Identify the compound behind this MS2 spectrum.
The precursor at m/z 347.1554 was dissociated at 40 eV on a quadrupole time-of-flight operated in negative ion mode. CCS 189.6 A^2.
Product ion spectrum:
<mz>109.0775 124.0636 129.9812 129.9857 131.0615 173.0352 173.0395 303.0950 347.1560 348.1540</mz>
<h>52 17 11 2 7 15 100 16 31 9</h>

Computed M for [M-H]-: 347.1554 + 1.0073 = 348.1627
Accurate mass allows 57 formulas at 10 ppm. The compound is C17H24N4O2S (+2.0 ppm, 8 rings plus double bonds).
Product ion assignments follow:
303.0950 C14H15N4O2S-, loss of C3H8
131.0615 C8H7N2-, loss of C9H16N2O2S
109.0775 C6H9N2-, loss of C11H14N2O2S
Substructures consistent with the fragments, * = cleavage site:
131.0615 *Nc1cccc2c1CN(*)C2
109.0775 *c1cn(C(C)C)cn1
ID: c1nc(S(=O)(=O)Nc2cccc3c2CN(C(C)C)C3)cn1C(C)C  FORMULA: C17H24N4O2S
